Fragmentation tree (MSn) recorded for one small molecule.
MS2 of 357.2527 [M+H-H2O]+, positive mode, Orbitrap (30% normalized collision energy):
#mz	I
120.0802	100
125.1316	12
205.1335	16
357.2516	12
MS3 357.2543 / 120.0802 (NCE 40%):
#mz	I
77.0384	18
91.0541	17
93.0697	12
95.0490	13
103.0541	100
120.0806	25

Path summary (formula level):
C22H33N2O2+, minus C14H23NO2 gives C8H10N+
{"formula": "C22H34N2O3", "smiles": "CC(CO)NC(=O)C(Cc1ccccc1)NC(=O)C1CCC(C(C)C)CC1"}
